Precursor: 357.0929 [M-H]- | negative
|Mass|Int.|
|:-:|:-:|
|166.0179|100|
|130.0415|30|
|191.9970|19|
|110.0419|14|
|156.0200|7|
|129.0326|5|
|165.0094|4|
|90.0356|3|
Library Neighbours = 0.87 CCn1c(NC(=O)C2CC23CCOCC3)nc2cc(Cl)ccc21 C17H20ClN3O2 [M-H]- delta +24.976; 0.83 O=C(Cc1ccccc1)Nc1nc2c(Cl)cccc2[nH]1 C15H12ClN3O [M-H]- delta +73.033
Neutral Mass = 358.0997
Formula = C18H16ClFN4O
Precursor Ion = C18H15ClFN4O-
Fragments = 191.9970 C8H3ClN3O-; 166.0179 C7H5ClN3-; 156.0200 C8H2N3O-; 130.0415 C7H4N3-; 110.0419 C6H5FN-
Groups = amide; aniline nitrogen; benzene ring; pyrrolidine; imidazole; aryl fluoride; aryl chloride
Smiles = O=C(Nc1nc2c(Cl)cccc2[nH]1)C1CCN(c2ccccc2F)C1
Name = N-(4-chloro-1H-1,3-benzodiazol-2-yl)-1-(2-fluorophenyl)pyrrolidine-3-carboxamide
Instrument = Bruker timsTOF Pro 2
Collision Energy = 60 eV
Ccs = 183.7
